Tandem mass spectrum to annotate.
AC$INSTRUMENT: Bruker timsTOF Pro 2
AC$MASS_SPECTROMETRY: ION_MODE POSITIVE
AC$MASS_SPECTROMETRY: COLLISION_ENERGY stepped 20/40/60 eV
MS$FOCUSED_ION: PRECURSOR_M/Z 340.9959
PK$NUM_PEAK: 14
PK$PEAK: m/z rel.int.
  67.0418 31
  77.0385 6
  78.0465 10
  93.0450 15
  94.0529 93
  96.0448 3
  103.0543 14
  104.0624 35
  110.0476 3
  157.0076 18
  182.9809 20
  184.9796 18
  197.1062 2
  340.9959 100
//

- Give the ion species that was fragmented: [M+H]+
- Which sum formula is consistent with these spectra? C13H13BrN2O2S
- 2D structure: Cc1cc(S(=O)(=O)Nc2ccncc2)c(C)cc1Br
